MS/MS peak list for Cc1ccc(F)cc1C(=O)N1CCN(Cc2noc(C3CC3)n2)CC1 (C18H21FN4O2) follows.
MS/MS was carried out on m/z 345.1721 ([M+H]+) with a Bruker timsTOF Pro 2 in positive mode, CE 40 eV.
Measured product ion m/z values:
strong (>30%): 137.0406
medium (5-30%): 109.0455 235.1249
weak (<5%): 180.0822 206.0987
